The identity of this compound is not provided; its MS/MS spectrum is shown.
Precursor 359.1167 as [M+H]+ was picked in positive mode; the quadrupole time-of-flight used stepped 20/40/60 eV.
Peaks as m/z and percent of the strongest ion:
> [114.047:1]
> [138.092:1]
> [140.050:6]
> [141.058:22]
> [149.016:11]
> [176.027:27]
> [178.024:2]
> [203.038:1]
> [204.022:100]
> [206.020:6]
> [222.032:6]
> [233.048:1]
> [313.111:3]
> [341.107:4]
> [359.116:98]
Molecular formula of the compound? C19H19ClN2O3
Top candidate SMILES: Cc1ccc2cc(Cl)cc(C(=O)N3CC4CCC3C(C(=O)O)C4)c2n1
